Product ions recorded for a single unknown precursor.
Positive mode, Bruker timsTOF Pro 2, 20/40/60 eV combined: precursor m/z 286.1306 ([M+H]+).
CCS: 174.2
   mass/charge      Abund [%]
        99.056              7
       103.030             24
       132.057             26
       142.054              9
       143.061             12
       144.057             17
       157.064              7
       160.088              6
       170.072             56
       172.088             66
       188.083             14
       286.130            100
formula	C14H15N5O2
smiles	Cn1cc(OC2CN(c3ccc(C#N)cn3)CC2O)cn1
